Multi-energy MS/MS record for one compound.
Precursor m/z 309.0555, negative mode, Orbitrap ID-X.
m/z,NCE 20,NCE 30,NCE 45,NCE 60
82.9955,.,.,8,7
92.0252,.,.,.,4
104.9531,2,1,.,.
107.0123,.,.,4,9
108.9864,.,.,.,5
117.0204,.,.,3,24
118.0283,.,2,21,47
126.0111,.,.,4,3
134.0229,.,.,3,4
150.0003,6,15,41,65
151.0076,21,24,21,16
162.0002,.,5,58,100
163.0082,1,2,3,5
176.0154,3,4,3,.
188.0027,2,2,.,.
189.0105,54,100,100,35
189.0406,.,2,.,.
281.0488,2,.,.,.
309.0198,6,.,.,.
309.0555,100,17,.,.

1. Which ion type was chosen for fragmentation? [M-H]-
2. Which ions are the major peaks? 151.0076 C5H3N4S-; 150.0003 C5H2N4S-; 118.0283 C5H2N4-; 117.0204 C5HN4-
3. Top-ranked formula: C14H10N6OS
4. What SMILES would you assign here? c1ccc(-c2nnc(CSc3ncnc4nc[nH]c34)o2)cc1
